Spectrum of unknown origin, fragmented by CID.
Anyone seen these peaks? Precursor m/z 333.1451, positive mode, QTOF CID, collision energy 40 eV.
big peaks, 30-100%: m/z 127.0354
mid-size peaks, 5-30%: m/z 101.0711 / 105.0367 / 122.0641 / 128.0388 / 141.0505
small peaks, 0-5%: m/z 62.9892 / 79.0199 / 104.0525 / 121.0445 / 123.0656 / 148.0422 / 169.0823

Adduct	[M+H]+
Precursor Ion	C15H23F2N2O2S+
Fragments	169.0823 C10H11F2+; 148.0422 C5H10NO2S+; 127.0354 C7H5F2+; 122.0641 C4H12NOS+; 105.0367 C4H9OS+; 104.0525 C4H10NS+; 101.0711 C4H9N2O+
Formula	C15H22F2N2O2S
Rdbe	5
Smiles	CC(CS(C)=O)NC(=O)NC(c1ccc(F)cc1F)C(C)C
